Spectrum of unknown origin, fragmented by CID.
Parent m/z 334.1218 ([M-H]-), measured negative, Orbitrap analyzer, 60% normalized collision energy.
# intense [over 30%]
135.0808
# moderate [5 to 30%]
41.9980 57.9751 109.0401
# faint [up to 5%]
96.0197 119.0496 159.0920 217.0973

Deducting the [M-H]- adduct from the precursor gives 334.1218 + 1.0073 = 335.1291 Da.
Considering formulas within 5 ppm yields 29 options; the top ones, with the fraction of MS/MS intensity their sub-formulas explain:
C10H22N7O2PS -0.8 ppm, 100%
C16H21N3O3S -3.8 ppm, 100%
C12H17N9OS +4.2 ppm, 100%
Explained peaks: C16H21N3O3S ties C12H17N9OS. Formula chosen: C16H21N3O3S (-3.8 ppm, RDBE 8).
My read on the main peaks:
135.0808 C9H11O-, loss of C7H9N3O2S
119.0496 C8H7O-, loss of C8H13N3O2S
57.9751 CNS-, loss of C15H20N2O3
41.9980 CNO-, loss of C15H20N2O2S; cyanate
Fragment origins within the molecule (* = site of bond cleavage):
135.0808 *Oc1ccc(C(C)C)cc1
What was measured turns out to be CC(C)c1ccc(OCC(=O)NNC(=S)NC(=O)C2CC2)cc1, i.e. C16H21N3O3S.
